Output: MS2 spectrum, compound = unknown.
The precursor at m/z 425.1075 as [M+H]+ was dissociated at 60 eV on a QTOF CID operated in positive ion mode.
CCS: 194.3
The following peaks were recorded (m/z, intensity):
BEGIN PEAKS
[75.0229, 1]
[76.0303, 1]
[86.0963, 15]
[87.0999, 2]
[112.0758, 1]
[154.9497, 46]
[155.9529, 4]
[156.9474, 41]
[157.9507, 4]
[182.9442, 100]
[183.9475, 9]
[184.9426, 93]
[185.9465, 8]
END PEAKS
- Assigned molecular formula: C19H25BrN2O4
- Give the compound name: 2-{[1-(4-bromobenzoyl)piperidin-4-yl]formamido}-2-methylpentanoic acid
- What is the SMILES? CCCC(C)(NC(=O)C1CCN(C(=O)c2ccc(Br)cc2)CC1)C(=O)O
